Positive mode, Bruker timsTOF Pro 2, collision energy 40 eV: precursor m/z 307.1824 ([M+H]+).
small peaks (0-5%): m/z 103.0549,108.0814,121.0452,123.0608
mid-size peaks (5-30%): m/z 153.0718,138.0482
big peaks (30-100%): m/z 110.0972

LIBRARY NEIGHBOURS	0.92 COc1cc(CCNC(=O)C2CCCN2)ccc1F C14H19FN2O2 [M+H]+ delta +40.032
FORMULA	C17H23FN2O2
FRAGMENTS	153.0718 C9H10FO+, 138.0482 C8H7FO+, 110.0972 C7H12N+
SMILES	COc1cc(C(C)NC(=O)C23CCCN2CCC3)ccc1F
NAME	N-[1-(4-fluoro-3-methoxyphenyl)ethyl]-hexahydro-1H-pyrrolizine-7a-carboxamide
